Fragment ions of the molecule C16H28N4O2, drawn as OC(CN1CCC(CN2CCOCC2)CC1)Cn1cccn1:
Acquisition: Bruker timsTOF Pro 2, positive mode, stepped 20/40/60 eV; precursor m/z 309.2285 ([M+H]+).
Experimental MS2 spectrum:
# MAJOR, over 30%
125.072; 222.161; 309.229
# MODERATE, 5 to 30%
69.045; 81.045
# MINOR, up to 5%
95.061; 100.076; 107.061; 110.097; 168.139
